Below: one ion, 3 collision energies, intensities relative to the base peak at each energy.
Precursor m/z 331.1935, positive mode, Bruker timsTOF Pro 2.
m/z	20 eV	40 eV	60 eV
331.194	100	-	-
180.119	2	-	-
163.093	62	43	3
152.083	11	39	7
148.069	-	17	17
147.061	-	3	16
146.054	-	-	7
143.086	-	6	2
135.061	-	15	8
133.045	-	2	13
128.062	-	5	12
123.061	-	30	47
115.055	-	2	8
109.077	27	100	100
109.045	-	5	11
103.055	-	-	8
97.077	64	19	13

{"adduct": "[M+H]+", "fragments": "163.093 C11H12F+, 152.083 C7H10N3O+, 148.069 C10H9F+, 147.061 C10H8F+, 135.061 C9H8F+, 133.045 C9H6F+, 123.061 C8H8F+, 109.045 C7H6F+", "formula": "C18H23FN4O", "smiles": "Cc1cc(C(NC(=O)NCc2cnn(C)c2C)C2CC2)ccc1F", "name": "1-[cyclopropyl(4-fluoro-3-methylphenyl)methyl]-3-[(1,5-dimethyl-1H-pyrazol-4-yl)methyl]urea"}
